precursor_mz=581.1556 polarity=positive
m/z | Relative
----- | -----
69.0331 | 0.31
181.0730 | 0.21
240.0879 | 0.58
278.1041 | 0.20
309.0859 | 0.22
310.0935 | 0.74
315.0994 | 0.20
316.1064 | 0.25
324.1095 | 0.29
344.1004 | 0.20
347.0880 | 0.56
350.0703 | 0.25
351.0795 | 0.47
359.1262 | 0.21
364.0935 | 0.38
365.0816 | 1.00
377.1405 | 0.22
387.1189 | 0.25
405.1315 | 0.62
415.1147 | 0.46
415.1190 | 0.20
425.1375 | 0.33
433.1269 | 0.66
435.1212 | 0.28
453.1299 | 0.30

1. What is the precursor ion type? [M+H]+
2. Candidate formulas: C23H26FN6O9P (+0.1 ppm), C27H31Cl2F5N2S (-3.8 ppm), C18H30ClF5N2O11 (+4.3 ppm), C18H30Cl2F3N8O4P (+4.6 ppm); 418 CHNOPSFCl formulas within 5 ppm
3. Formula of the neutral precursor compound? C23H26FN6O9P
4. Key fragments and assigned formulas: 435.1212 C21H16FN6O4+; 69.0331 C4H5O+
5. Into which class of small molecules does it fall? Benzene and substituted derivatives / Aniline and substituted anilines
6. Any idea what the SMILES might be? COc1cc(Nc2ncc(F)c(Nc3ccc4c(n3)N(COP(=O)(O)O)C(=O)C(C)(C)O4)n2)cc(OC)c1OC
7. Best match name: Fostamatinib
8. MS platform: Orbitrap ID-X
9. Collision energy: NCE 60
